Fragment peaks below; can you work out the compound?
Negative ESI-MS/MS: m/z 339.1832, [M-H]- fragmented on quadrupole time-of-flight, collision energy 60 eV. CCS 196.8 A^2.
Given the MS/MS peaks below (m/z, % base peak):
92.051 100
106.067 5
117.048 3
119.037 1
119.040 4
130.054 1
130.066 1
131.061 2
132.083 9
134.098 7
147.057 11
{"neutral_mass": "340.1899", "formula": "C19H24N4O2", "rdbe": "10", "groups": "amide; aniline nitrogen; urea; benzene ring", "smiles": "CCN(CCNC(=O)c1ccc(NC(N)=O)cc1)c1cccc(C)c1"}
